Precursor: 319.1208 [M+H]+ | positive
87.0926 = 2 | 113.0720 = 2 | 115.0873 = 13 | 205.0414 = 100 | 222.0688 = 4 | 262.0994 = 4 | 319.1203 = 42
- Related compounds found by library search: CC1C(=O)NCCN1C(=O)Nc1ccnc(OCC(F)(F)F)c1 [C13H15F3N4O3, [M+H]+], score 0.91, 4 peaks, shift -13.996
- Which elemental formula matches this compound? C15H15FN4O3
- Substructure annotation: amide, lactam, benzene ring, pyrazole, aryl fluoride
- Suggested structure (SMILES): CN(C(=O)c1nn(-c2ccc(F)cc2)cc1O)C1CCNC1=O
- Which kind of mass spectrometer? Bruker timsTOF Pro 2
- Collision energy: 20 eV
- CCS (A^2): 170.6
